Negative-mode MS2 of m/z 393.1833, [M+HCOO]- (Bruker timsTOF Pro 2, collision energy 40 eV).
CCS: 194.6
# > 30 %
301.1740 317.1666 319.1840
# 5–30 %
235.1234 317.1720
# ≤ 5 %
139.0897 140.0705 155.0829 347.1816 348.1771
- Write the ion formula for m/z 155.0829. C7H11N2O2-
- What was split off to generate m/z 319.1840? C2H2O3
- Elemental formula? C19H25FN2O3
- Substructures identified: amide, lactam, alcohol, benzene ring, aryl fluoride
- Structural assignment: O=C(CN1CCCCC(O)C1=O)NCC1(Cc2ccc(F)cc2)CC1
